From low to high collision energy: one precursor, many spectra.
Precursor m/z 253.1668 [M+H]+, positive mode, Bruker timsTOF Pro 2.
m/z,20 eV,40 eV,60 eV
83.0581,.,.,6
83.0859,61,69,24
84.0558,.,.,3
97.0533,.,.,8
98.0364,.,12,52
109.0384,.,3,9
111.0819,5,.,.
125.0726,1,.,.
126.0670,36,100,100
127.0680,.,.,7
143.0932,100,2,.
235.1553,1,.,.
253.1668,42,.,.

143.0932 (C5H11N4O+) dominates at low energy and 126.0670 (C5H8N3O+) at high energy.
1. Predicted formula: C12H20N4O2
2. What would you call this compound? N-[3-(5-oxo-2,5-dihydro-1H-1,2,4-triazol-3-yl)propyl]cyclohexanecarboxamide
3. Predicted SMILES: O=C(NCCCc1n[nH]c(=O)[nH]1)C1CCCCC1
